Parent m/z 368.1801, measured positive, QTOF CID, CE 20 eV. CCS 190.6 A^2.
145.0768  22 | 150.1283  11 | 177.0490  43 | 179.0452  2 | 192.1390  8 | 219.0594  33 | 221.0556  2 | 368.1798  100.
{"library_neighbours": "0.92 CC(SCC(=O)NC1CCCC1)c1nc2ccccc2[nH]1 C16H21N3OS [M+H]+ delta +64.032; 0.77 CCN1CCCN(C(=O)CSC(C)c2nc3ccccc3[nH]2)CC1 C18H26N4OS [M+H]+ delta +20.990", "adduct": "[M+H]+", "candidate_formulas": "C21H25N3OS (+2.7 ppm), C19H27FNO3P (+4.3 ppm), C15H25ClF3N5 (-6.1 ppm); 58 CHNOPSFCl formulas within 10 ppm", "formula": "C21H25N3OS", "fragments": "219.0594 C11H11N2OS+, 192.1390 C12H18NO+, 177.0490 C9H9N2S+, 150.1283 C10H16N+, 145.0768 C9H9N2+", "smiles": "CC(CCc1ccccc1)NC(=O)CSC(C)c1nc2ccccc2[nH]1"}
